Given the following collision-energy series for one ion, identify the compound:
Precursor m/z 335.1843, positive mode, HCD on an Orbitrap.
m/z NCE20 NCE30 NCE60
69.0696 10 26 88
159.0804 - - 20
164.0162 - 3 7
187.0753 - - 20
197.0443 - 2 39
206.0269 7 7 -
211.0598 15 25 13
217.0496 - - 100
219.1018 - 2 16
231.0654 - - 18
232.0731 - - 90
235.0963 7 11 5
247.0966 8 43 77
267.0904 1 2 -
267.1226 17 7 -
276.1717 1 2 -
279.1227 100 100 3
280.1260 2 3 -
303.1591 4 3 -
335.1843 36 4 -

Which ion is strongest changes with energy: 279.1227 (C15H19O5+) at the low end, 217.0496 (C12H9O4+) at the high end.
- Adduct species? [M+H]+
- What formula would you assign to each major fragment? 279.1227 C15H19O5+; 267.1226 C14H19O5+; 247.0966 C14H15O4+; 235.0963 C13H15O4+; 232.0731 C13H12O4+; 231.0654 C13H11O4+; 219.1018 C13H15O3+; 217.0496 C12H9O4+
- Molecular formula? C19H26O5
- Annotation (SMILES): COC(=O)c1c2c(c(OC)c3c1CCC(C)(C)O3)OC(C)(C)CC2
